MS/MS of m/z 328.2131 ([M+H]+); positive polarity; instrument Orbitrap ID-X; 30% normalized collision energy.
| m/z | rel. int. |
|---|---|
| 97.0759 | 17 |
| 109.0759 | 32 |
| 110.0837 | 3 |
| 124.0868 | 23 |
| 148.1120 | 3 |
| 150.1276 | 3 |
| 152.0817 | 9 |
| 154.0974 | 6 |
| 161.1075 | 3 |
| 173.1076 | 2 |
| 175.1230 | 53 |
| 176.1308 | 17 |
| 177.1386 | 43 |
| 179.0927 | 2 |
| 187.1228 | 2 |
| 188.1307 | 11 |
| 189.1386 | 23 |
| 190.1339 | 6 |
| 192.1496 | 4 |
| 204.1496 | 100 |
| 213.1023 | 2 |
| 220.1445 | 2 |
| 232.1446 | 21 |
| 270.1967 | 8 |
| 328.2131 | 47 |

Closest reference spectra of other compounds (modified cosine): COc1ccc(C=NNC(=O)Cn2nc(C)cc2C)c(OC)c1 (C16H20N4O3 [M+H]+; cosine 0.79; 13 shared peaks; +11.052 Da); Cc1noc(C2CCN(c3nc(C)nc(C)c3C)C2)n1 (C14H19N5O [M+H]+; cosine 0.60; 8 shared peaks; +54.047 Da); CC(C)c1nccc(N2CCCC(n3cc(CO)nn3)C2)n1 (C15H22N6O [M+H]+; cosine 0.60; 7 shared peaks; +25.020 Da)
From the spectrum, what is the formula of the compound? C18H25N5O
SMILES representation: CCN(CC)c1ccc(C=NNC(=O)Cn2nc(C)cc2C)cc1
